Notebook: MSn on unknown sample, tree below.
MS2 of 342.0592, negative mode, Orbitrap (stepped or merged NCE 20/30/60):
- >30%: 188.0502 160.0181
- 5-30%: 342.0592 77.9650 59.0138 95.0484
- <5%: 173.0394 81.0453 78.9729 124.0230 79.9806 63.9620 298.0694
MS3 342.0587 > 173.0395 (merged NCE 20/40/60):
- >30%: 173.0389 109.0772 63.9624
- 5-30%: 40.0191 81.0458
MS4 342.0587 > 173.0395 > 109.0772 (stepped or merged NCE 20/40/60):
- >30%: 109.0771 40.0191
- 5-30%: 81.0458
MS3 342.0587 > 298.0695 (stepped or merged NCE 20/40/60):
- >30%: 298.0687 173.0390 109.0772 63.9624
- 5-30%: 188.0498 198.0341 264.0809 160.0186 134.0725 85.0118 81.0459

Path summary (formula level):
C13H16N3O4S2- -(C7H7NO2S)-> C6H9N2O2S- -(O2S)-> C6H9N2-
C13H16N3O4S2- -(CO2)-> C12H16N3O2S2-
Note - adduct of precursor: [M-H]-
What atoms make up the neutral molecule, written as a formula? C13H17N3O4S2
Structure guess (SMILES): CCn1cc(S(=O)(=O)NC(CC(=O)O)c2ccsc2)nc1C
